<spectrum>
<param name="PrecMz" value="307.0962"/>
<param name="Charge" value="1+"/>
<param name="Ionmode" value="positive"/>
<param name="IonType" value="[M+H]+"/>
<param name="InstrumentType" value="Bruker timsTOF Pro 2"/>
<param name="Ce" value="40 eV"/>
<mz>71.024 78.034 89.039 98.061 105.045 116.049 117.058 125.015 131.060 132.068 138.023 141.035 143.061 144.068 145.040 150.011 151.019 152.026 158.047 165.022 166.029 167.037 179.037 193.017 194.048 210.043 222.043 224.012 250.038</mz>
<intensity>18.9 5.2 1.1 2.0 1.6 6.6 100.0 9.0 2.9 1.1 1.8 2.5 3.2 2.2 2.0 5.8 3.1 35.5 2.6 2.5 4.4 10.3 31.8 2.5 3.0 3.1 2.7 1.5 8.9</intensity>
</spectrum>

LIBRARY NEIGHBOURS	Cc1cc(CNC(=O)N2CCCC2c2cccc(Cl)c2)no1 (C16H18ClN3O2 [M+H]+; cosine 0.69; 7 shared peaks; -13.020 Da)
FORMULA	C14H15ClN4O2
SMILES	Cc1cc(Cl)ccc1-n1cnc(=O)n1CC(=O)NC1CC1
